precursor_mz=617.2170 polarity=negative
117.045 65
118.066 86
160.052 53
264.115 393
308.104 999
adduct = [2M-H]-
neutral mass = 309.1113
formula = C17H15N3O3
rdbe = 12
smiles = O=C(NC(Cc1ccccc1)C(=O)O)c1ccc2nccn2c1
instrument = Bruker timsTOF Pro 2
collision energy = 40 eV
ccs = 235.8
